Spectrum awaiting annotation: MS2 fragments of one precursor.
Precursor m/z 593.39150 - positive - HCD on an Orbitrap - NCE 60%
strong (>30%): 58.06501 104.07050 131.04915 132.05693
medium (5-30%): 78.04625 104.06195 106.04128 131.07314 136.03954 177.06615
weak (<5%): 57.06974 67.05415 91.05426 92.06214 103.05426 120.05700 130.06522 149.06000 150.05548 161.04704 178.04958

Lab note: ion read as [M+H]+, so M = 593.39150 - 1.0073 = 592.3842 Da.
Formula: C31H52N4O7, +1.1 ppm, RDBE 8 (one of 98 candidates at 5 ppm).
How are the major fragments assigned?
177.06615 C9H9N2O2+, loss of C22H44N2O5
136.03954 C7H6NO2+, loss of C24H47N3O5
104.07050 C4H10NO2+, loss of C27H43N3O5
78.04625 C6H6+, loss of C25H47N4O7
58.06501 C3H8N+, loss of C28H45N3O7; dimethyliminium
Formula C31H52N4O7 - structure CCCCCCCCCCCCCC(=O)NC(COC(=O)CN(C)C)C(OC(=O)CN(C)C)c1ccc([N+](=O)[O-])cc1.
